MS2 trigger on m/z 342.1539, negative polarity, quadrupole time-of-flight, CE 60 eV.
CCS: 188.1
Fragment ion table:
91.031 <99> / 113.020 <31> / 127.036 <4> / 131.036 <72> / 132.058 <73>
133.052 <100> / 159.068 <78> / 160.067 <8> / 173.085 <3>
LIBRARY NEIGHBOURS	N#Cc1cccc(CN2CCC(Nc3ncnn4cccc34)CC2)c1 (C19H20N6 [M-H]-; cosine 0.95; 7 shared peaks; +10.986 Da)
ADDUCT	[M-H]-
NEUTRAL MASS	343.1609
FORMULA	C18H19F2N5
FRAGMENTS	159.068 C8H7N4-; 133.052 C6H5N4-; 132.058 C7H6N3-; 131.036 C6H3N4-; 127.036 C7H5F2-; 113.020 C6H3F2-
SMILES	c1ccc2c(NC3CCN(Cc4ccc(F)c(F)c4)CC3)ncnn12
